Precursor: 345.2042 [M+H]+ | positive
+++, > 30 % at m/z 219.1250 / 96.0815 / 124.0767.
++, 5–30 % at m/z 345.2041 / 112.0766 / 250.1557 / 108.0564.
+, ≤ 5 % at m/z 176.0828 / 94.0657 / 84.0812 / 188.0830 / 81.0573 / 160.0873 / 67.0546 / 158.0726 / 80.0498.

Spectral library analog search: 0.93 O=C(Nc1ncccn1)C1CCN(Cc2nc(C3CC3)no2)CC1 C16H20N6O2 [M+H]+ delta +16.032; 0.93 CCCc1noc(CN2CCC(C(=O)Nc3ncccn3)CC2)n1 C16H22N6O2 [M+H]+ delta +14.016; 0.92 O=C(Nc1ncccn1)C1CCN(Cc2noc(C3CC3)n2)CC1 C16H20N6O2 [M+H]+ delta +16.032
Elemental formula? C17H24N6O2
Fragment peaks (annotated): 250.1557 C13H20N3O2+; 219.1250 C11H15N4O+; 176.0828 C9H10N3O+; 124.0767 C7H10NO+; 112.0766 C6H10NO+; 108.0564 C5H6N3+; 96.0815 C6H10N+
Which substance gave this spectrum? 1-[(3-tert-butyl-1,2,4-oxadiazol-5-yl)methyl]-N-(pyrimidin-2-yl)piperidine-4-carboxamide
Compound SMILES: CC(C)(C)c1noc(CN2CCC(C(=O)Nc3ncccn3)CC2)n1
MS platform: Bruker timsTOF Pro 2
Energy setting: 20/40/60 eV combined
Collision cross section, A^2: 189.0
